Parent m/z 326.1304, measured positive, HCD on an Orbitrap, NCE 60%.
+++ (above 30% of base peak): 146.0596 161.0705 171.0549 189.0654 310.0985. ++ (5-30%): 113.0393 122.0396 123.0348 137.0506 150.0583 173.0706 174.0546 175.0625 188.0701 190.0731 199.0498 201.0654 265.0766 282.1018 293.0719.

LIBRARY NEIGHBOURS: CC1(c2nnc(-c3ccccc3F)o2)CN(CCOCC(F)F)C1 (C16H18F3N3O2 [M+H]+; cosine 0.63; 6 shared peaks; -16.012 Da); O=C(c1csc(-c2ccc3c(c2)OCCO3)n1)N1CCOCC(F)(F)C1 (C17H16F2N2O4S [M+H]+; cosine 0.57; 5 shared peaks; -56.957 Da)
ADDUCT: [M+H]+
CANDIDATE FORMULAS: C11H16FN9S (-0.7 ppm), C9H18F2N7O2P (+1.1 ppm), C18H16FN3O2 (+1.4 ppm), C21H15N3O (+5.0 ppm); 26 CHNOPSFCl formulas within 5 ppm
FORMULA: C18H16FN3O2
FRAGMENTS: 310.0985 C17H13FN3O2+; 293.0719 C17H10FN2O2+; 282.1018 C16H13FN3O+; 265.0766 C16H10FN2O+; 201.0654 C11H9N2O2+; 199.0498 C11H7N2O2+; 173.0706 C10H9N2O+; 171.0549 C10H7N2O+
CLASS: Anisoles
GROUPS: methoxy, aniline nitrogen, benzene ring, pyrazole, aryl fluoride
SMILES: c12c(Nc3cccc(F)c3)n[nH]c1-c1cc(OC)c(OC)cc1C2
